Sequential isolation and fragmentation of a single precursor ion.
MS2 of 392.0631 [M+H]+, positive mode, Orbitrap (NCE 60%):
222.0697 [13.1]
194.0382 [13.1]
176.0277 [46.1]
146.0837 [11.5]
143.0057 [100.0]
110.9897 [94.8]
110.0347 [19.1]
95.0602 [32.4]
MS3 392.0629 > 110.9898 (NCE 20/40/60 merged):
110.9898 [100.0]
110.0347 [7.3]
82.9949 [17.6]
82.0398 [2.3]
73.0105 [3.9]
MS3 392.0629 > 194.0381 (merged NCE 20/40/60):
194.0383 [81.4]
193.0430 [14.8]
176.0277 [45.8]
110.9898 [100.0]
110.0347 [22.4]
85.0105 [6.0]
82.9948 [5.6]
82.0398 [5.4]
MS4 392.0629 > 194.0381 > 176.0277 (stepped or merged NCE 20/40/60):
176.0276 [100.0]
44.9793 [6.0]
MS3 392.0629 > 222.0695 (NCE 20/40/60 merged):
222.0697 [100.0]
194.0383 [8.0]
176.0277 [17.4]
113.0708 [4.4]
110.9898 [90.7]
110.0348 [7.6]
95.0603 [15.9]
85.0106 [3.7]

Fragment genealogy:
C18H16ClFN3O2S+ -(C10H8ClFO)-> C8H8N3OS+ -(H2O)-> C8H6N3S+
C18H16ClFN3O2S+ -(C8H4ClFO)-> C10H12N3OS+
1. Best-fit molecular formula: C18H15ClFN3O2S
2. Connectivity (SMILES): c1(-c2ccsc2)nc(C2CCN(C(=O)Cc3c(F)cccc3Cl)C2)no1
